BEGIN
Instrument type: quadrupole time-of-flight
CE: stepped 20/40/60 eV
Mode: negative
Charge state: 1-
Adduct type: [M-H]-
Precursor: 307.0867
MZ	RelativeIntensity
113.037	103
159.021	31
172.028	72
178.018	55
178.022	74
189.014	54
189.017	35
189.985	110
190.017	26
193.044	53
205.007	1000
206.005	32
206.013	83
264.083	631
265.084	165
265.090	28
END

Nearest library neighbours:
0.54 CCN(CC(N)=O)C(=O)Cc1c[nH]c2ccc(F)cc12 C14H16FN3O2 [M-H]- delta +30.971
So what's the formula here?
C13H16N4O3S
Annotate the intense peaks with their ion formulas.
264.083 C12H14N3O2S-; 205.007 C9H5N2O2S-; 193.044 C9H9N2OS-; 189.014 C9H5N2OS-; 178.022 C8H6N2OS-; 113.037 C4H5N2O2-
rdbe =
8
Resolved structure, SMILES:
COc1cc2nc(C)sc2cc1NC(=O)C(C)NC(N)=O
